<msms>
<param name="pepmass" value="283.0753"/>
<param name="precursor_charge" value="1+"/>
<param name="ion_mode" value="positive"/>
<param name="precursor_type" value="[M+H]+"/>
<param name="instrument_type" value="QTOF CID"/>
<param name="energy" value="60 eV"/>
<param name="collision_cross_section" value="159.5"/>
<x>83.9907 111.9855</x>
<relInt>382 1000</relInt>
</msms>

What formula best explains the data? C12H14N2O4S
What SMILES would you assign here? O=C(c1cscn1)N1CC2COCCC2(C(=O)O)C1
